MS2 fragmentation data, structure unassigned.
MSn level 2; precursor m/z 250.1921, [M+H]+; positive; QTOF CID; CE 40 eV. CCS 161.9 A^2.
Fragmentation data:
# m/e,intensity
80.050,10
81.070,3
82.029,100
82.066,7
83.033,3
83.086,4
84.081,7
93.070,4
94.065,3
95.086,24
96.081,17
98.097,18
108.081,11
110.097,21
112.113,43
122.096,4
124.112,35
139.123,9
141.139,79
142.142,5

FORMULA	C14H23N3O
SMILES	CCc1nocc1CN1CCC2(CCCNC2)C1
